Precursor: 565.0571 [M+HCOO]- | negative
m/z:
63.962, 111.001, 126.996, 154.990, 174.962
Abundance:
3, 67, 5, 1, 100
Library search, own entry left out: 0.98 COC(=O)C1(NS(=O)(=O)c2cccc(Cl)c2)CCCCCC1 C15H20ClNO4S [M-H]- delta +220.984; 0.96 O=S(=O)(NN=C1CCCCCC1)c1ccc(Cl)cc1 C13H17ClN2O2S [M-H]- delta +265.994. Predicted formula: C20H17ClF4N4O4S. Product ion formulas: 174.962 C6H4ClO2S-, 111.001 C6H4Cl-, 63.962 O2S-. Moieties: amide, sulfonamide, benzene ring, trifluoromethyl, aryl fluoride, aryl chloride. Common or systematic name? Avagacestat. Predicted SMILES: NC(=O)C(CCC(F)(F)F)N(Cc1ccc(-c2ncon2)cc1F)S(=O)(=O)c1ccc(Cl)cc1. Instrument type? Orbitrap ID-X, MSn scans merged into one pseudo-MS2. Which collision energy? NCE 15/20/40/60 merged.
